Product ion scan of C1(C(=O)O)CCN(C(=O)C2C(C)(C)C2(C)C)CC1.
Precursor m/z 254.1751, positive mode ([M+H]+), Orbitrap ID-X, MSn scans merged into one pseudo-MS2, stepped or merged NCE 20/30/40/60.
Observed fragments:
[Mz 41.0386 Int 18 C3H5+ | Mz 42.0338 Int 4 C2H4N+ | Mz 55.0542 Int 69 C4H7+ | Mz 56.0494 Int 20 C3H6N+ | Mz 57.0698 Int 66 C4H9+ | Mz 67.0541 Int 15 C5H7+ | Mz 69.0698 Int 18 C5H9+ | Mz 82.0650 Int 3 C5H8N+ | Mz 83.0854 Int 10 C6H11+ | Mz 84.0807 Int 32 C5H10N+ | Mz 94.0650 Int 4 C6H8N+ | Mz 97.1011 Int 48 C7H13+ | Mz 110.0599 Int 9 C6H8NO+ | Mz 112.0756 Int 26 C6H10NO+ | Mz 125.0959 Int 100 C8H13O+ | Mz 128.0704 Int 26 C6H10NO2+ | Mz 130.0861 Int 47 C6H12NO2+ | Mz 156.0652 Int 3 C7H10NO3+ | Mz 254.1748 Int 20 C14H24NO3+]
